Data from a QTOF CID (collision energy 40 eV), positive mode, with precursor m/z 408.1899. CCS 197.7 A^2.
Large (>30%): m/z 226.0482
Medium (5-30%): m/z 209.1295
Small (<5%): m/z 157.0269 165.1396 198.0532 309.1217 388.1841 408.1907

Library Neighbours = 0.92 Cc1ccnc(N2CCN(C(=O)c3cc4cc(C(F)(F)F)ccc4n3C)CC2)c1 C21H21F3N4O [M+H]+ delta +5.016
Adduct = [M+H]+
Formula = C21H24F3N3O2
Fragments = 226.0482 C11H7F3NO+, 209.1295 C11H17N2O2+
Rdbe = 10
Smiles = C1CCN(C(=O)c2cc3cc(C(F)(F)F)ccc3n2C)CC1N1CCCCC1=O
Name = 1'-[1-methyl-5-(trifluoromethyl)-1H-indole-2-carbonyl]-[1,3'-bipiperidin]-2-one
